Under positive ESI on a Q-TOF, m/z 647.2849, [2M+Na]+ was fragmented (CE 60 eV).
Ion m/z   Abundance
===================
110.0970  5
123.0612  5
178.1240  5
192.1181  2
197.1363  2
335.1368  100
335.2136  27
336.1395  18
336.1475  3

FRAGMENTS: 335.1368 C18H20N2NaO3+, 178.1240 C11H16NO+
FORMULA: C18H20N2O3
RDBE: 10
SMILES: O=C(c1c[nH]c(C)cc1=O)N1CCOC(c2ccccc2C)C1
